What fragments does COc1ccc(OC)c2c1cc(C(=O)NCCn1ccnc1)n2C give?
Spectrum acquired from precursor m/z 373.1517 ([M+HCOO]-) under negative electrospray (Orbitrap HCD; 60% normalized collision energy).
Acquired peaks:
s, over 30%:
44.9976	67.0295 [C3H3N2-]	160.0395
m, 5 to 30%:
162.0186	190.0863
w, up to 5%:
41.9980 [CNO-]	159.0316	162.0551	175.0626
